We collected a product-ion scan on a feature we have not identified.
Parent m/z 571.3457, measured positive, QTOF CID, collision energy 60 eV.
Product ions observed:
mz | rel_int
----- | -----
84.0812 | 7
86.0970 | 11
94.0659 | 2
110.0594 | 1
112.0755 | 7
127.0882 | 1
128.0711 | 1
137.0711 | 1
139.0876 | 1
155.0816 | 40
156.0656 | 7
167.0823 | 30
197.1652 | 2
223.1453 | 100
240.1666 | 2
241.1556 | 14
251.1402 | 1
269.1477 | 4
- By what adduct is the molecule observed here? [2M+H]+
- Assigned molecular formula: C13H23N3O4
- Elucidated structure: CC(C)CC(NC(=O)C1CCCN(C(N)=O)C1)C(=O)O
